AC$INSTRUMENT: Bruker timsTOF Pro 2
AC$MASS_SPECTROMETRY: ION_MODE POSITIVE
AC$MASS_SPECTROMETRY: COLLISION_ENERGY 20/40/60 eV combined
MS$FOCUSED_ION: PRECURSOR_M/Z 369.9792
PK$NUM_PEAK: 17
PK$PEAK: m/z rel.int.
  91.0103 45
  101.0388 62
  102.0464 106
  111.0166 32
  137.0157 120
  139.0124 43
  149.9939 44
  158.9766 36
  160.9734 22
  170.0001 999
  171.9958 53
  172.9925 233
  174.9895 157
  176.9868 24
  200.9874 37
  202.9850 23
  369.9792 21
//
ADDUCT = [M+H]+
NEUTRAL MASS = 368.9717
FRAGMENTS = 172.9925 C8H7Cl2+, 170.0001 C3H3F3N3S+, 137.0157 C8H6Cl+
FORMULA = C12H8Cl2F3N3OS
RDBE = 8
SMILES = O=C(CCc1cccc(Cl)c1Cl)Nc1nnc(C(F)(F)F)s1
